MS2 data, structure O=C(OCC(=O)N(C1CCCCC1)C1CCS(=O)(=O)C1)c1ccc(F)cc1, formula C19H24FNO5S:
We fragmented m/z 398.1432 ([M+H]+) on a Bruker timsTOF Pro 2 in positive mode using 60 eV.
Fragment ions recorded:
74.015:28 75.024:63 95.030:673 123.025:999
CCS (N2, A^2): 190.3
